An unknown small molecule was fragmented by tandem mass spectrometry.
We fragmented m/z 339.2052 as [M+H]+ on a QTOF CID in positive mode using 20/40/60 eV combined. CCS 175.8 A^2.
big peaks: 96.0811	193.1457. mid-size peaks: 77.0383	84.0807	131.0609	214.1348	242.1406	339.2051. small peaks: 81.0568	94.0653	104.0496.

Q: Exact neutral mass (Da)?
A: 338.1967
Q: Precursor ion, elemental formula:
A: C17H23N8+
Q: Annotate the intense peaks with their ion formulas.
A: 242.1406 C13H16N5+; 193.1457 C10H17N4+; 131.0609 C8H7N2+; 96.0811 C6H10N+; 84.0807 C5H10N+
Q: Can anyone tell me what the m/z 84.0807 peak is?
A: C5H10N+
Q: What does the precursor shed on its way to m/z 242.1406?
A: C4H7N3
Q: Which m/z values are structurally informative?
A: 77.0383 = phenyl
Q: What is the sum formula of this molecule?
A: C17H22N8
Q: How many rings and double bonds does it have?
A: 11
Q: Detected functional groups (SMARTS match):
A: tertiary amine, benzene ring, pyrrolidine
Q: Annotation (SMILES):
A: Cc1nc(C)n(CC2CCCN2Cc2nnnn2-c2ccccc2)n1
